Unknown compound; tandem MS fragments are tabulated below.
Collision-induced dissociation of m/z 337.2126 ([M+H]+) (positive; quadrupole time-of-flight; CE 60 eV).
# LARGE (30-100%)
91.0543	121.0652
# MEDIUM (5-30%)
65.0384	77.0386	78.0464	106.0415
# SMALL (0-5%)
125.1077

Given [M+H]+, one obtains M = 337.2126 - 1.0073 = 336.2053 Da.
Formula: C18H28N2O4, +1.2 ppm, RDBE 6 (one of 25 candidates at 10 ppm).
Sub-formulas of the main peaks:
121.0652 C8H9O+, loss of C10H20N2O3
106.0415 C7H6O+, loss of C11H23N2O3
91.0543 C7H7+, loss of C11H22N2O4; benzyl/tropylium
78.0464 C6H6+, loss of C12H23N2O4
77.0386 C6H5+, loss of C12H24N2O4; phenyl
65.0384 C5H5+, loss of C13H24N2O4
This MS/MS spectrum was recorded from COc1cccc(COCC(=O)N2CC(C)N(CCO)C(C)C2)c1, which has the formula C18H28N2O4.
